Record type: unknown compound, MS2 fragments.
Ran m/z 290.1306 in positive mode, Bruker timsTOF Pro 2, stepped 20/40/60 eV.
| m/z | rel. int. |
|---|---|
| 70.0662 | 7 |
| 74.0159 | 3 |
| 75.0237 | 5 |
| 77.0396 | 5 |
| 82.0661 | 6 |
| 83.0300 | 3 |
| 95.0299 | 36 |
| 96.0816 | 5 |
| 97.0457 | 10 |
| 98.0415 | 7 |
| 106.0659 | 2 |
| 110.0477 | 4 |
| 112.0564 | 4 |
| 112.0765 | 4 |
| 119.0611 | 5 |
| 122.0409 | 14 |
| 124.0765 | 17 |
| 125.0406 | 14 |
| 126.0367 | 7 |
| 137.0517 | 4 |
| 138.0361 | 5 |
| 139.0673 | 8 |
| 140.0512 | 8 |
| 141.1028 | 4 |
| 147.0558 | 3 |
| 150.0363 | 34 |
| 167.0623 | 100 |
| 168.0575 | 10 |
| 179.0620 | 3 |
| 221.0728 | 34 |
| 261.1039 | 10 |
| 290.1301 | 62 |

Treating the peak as [M+H]+ leaves a neutral of 290.1306 - 1.0073 = 289.1233 Da.
25 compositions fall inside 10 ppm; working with C15H16FN3O2 (+2.3 ppm; RDBE 9).
Major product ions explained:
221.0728 C11H10FN2O2+, loss of C4H7N
167.0623 C8H8FN2O+, loss of C7H9NO
125.0406 C7H6FO+, loss of C8H11N3O
97.0457 C6H6F+, loss of C9H11N3O2
95.0299 C6H4F+, loss of C9H13N3O2
Which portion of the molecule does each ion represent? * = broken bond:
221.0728 *CC(*)c1nc(COc2ccc(F)cc2)no1
125.0406 *COc1ccc(F)cc1
97.0457 *c1ccc(F)cc1
95.0299 *c1ccc(F)cc1
Spectrum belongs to 1-{3-[(4-fluorophenoxy)methyl]-1,2,4-oxadiazol-5-yl}-5-azaspiro[2.4]heptane (C15H16FN3O2); structure given as Fc1ccc(OCc2noc(C3CC34CCNC4)n2)cc1.
